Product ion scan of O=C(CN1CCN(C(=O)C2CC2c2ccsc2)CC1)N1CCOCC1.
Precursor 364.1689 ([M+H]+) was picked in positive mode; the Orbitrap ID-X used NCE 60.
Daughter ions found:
44.0493(28) (C2H6N+)
44.9792(78)
56.0492(71) (C3H6N+)
70.0648(90) (C4H8N+)
79.0538(78)
99.0912(673) (C5H11N2+)
107.0487(94) (C7H7O+)
123.0258(637) (C7H7S+)
133.0102(97) (C8H5S+)
151.0207(1000) (C8H7OS+)
161.0164(66)
194.0630(22) (C10H12NOS+)
